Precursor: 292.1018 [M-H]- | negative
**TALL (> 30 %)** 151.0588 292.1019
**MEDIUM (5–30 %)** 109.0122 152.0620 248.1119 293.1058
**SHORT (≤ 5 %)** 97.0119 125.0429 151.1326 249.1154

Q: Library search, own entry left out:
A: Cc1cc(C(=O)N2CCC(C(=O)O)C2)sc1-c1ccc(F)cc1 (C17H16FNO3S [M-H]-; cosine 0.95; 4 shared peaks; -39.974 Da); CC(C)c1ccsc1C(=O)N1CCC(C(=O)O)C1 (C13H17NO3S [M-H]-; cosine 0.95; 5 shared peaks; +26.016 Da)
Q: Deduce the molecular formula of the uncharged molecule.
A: C15H19NO3S
Q: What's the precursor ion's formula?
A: C15H18NO3S-
Q: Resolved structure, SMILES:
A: CC1CCc2sc(C(=O)N3CCC(C(=O)O)C3)cc2C1
Q: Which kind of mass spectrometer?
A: Bruker timsTOF Pro 2
Q: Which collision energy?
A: 20/40/60 eV combined
Q: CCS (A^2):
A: 182.3
